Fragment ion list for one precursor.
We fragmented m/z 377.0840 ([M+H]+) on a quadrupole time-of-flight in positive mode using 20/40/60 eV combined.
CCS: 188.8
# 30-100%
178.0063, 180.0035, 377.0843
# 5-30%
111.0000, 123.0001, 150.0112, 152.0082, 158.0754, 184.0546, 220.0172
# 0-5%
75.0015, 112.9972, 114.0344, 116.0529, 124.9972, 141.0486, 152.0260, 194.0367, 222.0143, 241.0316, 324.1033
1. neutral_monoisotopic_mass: 376.0761
2. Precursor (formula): C17H18ClN4O2S+
3. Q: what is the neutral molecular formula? C17H17ClN4O2S
4. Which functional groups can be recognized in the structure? amide; benzene ring; aryl chloride
5. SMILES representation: CCCCc1nnc(NC(=O)c2c(-c3ccccc3Cl)noc2C)s1
